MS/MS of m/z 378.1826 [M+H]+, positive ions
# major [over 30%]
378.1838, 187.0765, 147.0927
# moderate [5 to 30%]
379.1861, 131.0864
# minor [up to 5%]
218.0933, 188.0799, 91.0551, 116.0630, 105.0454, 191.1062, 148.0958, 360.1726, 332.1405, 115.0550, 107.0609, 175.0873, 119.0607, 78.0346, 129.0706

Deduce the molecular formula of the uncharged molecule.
C22H23N3O3
Can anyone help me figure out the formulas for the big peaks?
187.0765 C12H11O2+; 147.0927 C9H11N2+; 131.0864 C10H11+
Which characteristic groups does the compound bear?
amide; lactam; benzene ring; pyridine; furan
Can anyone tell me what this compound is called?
3,4,7-trimethyl-N-[2-oxo-1-(pyridin-3-yl)piperidin-3-yl]-1-benzofuran-2-carboxamide
Best-matching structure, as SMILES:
Cc1ccc(C)c2c(C)c(C(=O)NC3CCCN(c4cccnc4)C3=O)oc12
MS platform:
Bruker timsTOF Pro 2
Which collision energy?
20/40/60 eV combined
CCS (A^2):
200.1
